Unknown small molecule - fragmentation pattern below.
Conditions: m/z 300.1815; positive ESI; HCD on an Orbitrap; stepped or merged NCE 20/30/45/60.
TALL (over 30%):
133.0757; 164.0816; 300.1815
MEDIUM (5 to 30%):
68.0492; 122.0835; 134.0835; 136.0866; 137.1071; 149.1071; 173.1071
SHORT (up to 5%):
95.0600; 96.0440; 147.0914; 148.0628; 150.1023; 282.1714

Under [M+H]+, neutral M equals 300.1815 - 1.0073 = 299.1742 Da.
The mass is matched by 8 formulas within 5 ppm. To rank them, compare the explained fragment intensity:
C16H21N5O -1.3 ppm, 100%
C8H23ClFN9 -2.3 ppm, 45%
C11H21F4N5 +3.1 ppm, 21%
Discriminating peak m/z 96.0440: C16H21N5O explains as C5H6NO+; C8H23ClFN9 has no candidate.
C16H21N5O is favoured by the fragmentation data (-1.3 ppm; RDBE 9).
Interpreting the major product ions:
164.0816 C8H10N3O+, loss of C8H12N2
149.1071 C9H13N2+, loss of C7H9N3O
137.1071 C8H13N2+, loss of C8H9N3O
136.0866 C7H10N3+, loss of C9H12N2O
134.0835 C8H10N2+, loss of C8H12N3O
133.0757 C8H9N2+, loss of C8H13N3O
68.0492 C4H6N+, loss of C12H16N4O
This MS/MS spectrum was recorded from Cc1nc2n(n1)CC(C(=O)Nc1ccccc1N(C)C)CC2, which has the formula C16H21N5O.
